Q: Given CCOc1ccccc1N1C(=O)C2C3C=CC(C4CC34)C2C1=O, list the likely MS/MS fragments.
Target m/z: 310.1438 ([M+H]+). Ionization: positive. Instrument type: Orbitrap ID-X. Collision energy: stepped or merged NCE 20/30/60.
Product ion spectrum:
144.0440 17 C9H6NO+
172.0392 72 C10H6NO2+
172.0753 5 C11H10NO+
190.0498 43 C10H8NO3+
200.0706 6 C12H10NO2+
209.0380 3
218.0813 100 C12H12NO3+
310.1441 14 C19H20NO3+
